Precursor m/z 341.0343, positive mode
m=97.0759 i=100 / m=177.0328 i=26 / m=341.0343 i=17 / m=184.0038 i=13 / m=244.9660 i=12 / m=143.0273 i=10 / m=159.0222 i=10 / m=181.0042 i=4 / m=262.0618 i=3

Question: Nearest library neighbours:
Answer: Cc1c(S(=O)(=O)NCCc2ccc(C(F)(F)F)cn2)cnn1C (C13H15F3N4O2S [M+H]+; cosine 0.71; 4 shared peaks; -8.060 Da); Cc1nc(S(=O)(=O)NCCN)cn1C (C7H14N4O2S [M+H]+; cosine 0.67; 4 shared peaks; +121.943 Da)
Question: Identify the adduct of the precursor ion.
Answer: [M+H]+
Question: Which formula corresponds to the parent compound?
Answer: C10H11F3N4O2S2
Question: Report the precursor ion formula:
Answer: C10H12F3N4O2S2+
Question: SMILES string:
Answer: Cc1cnn(C)c1S(=O)(=O)NCc1nc(C(F)(F)F)cs1
Question: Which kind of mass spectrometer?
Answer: Orbitrap ID-X
Question: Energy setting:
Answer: NCE 20
